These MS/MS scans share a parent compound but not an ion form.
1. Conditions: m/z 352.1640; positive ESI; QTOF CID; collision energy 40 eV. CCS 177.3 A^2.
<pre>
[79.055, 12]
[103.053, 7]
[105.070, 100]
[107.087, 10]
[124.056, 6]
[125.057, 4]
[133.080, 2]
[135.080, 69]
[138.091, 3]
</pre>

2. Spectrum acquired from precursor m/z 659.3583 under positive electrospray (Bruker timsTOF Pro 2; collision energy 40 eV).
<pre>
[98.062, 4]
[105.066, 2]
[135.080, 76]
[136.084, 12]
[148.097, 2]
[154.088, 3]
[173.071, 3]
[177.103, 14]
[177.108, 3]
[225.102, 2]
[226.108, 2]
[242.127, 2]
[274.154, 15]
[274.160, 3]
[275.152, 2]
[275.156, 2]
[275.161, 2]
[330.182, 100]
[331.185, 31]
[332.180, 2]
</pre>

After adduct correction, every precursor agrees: 329.1748 from 352.1640 as [M+Na]+; 329.1755 from 659.3583 as [2M+H]+.
FORMULA: C18H23N3O3
FRAGMENTS: from the [M+Na]+ precursor, 135.080 C9H11O+; 107.087 C8H11+; 105.070 C8H9+; 103.053 C8H7+; 79.055 C6H7+
SMILES: CCC(=O)N1CCC(c2nc(Cc3cc(C)ccc3OC)no2)C1
